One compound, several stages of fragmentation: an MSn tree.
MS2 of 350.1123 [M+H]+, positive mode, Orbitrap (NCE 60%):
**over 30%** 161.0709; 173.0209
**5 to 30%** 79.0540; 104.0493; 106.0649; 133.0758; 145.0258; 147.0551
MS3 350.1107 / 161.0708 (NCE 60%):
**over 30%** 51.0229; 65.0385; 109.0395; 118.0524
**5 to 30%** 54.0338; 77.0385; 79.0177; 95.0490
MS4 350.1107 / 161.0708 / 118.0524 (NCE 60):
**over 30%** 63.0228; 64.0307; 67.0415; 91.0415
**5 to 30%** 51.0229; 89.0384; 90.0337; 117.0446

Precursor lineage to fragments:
C17H15F3N3O2+, minus C8H6F3NO gives C9H9N2O+, minus C2H3O gives C7H6N2+
{"formula": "C17H14F3N3O2", "smiles": "Cn1nccc1-c1ccc(CNC(=O)c2ccccc2C(F)(F)F)o1"}
